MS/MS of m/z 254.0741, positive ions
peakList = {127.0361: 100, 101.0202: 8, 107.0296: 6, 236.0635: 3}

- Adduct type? [M+H]+
- State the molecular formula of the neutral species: C11H9F2N3O2
- SMILES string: Cc1c(C(=O)O)nnn1Cc1ccc(F)cc1F
- Instrument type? Bruker timsTOF Pro 2
- Collision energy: 20/40/60 eV combined
- Collision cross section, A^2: 150.0
